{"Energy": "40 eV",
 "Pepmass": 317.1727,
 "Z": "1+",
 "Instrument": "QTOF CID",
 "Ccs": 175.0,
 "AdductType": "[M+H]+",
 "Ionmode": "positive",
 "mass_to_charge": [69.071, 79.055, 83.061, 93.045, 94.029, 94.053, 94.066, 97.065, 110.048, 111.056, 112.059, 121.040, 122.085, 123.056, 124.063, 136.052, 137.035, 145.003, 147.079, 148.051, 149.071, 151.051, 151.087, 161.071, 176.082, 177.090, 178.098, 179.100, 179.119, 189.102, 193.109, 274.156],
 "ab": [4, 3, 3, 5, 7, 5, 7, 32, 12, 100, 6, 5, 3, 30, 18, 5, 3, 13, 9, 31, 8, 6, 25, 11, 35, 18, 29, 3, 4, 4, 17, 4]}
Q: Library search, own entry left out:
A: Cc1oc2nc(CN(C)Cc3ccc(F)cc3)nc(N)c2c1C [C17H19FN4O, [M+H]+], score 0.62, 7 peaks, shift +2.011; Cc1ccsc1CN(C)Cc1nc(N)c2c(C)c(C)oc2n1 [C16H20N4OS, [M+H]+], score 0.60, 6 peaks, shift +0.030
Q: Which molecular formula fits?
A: C15H20N6O2
Q: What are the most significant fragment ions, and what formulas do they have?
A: 123.056 C6H7N2O+; 111.056 C5H7N2O+; 97.065 C6H9O+
Q: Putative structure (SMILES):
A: C1C(C(=O)Nc2ncccc2OCCCc2nn[nH]n2)C1(C)C
